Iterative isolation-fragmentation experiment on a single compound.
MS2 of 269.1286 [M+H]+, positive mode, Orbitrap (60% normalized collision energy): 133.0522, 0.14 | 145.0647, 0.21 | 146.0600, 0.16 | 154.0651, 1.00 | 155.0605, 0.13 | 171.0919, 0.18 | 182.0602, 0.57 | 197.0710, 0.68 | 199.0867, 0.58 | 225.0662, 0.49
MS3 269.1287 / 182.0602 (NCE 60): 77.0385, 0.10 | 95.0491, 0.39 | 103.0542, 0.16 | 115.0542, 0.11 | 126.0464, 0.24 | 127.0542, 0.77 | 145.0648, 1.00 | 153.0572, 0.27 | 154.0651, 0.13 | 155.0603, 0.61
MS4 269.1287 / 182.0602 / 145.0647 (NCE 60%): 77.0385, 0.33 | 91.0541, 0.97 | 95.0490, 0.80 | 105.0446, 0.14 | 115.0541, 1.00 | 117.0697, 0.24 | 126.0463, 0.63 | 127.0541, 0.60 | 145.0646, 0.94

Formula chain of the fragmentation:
C16H17N2O2+, minus C4H9NO gives C12H8NO+
formula: C16H16N2O2
smiles: CC(C)Oc1ccccc1-c1cnc2c(c1)CC(=O)N2
